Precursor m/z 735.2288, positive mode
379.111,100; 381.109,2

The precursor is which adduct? [2M+Na]+. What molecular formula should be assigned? C19H20N2O3S. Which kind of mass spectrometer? Bruker timsTOF Pro 2. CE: stepped 20/40/60 eV. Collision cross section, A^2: 252.0.
